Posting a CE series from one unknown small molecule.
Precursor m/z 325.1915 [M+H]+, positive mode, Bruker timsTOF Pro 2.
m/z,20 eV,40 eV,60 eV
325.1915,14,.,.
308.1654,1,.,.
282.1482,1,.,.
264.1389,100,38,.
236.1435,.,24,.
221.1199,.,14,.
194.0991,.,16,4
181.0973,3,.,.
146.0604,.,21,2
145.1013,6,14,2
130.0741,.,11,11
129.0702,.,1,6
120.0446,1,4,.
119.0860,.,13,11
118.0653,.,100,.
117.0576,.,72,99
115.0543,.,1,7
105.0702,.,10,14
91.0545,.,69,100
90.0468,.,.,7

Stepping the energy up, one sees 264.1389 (C18H18NO+) lose its lead to 91.0545 (C7H7+).
1. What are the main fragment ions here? 264.1389 C18H18NO+, 236.1435 C17H18N+, 221.1199 C16H15N+, 146.0604 C9H8NO+, 145.1013 C11H13+, 119.0860 C9H11+, 118.0653 C8H8N+, 117.0576 C8H7N+
2. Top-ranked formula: C20H24N2O2
3. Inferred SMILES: Cc1cccc(C2CC(Nc3cccc(C(=O)NCCO)c3)C2)c1
